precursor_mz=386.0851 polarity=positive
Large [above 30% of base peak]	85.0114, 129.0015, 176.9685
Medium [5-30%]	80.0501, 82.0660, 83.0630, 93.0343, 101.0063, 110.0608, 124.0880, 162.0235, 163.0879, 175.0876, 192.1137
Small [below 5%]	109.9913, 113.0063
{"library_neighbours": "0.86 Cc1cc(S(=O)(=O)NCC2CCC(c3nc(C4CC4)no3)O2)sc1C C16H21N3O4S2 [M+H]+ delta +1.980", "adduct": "[M+H]+", "formula": "C15H19N3O5S2", "smiles": "o1nc(C2CC2)nc1C1CCC(CNS(=O)(=O)c2sccc2OC)O1", "name": "N-{[(2R,5S)-5-(3-cyclopropyl-1,2,4-oxadiazol-5-yl)oxolan-2-yl]methyl}-3-methoxythiophene-2-sulfonamide", "instrument": "Bruker timsTOF Pro 2", "collision_energy": "40 eV"}
